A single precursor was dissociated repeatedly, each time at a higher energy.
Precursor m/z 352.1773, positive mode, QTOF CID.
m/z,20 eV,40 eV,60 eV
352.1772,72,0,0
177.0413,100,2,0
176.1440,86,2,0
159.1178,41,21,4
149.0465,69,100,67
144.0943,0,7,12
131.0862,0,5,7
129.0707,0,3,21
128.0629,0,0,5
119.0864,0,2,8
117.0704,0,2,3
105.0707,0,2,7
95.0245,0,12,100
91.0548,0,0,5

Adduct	[M+H]+
Fragments	177.0413 C7H5N4O2+; 176.1440 C12H18N+; 159.1178 C12H15+; 149.0465 C6H5N4O+; 144.0943 C11H12+; 129.0707 C10H9+
Formula	C19H21N5O2
Smiles	Cc1ccc(C)c(C2CCCN2C(=O)Cn2ncn3nccc3c2=O)c1
Name	5-{2-[2-(2,5-dimethylphenyl)pyrrolidin-1-yl]-2-oxoethyl}-4H,5H-pyrazolo[1,5-d][1,2,4]triazin-4-one
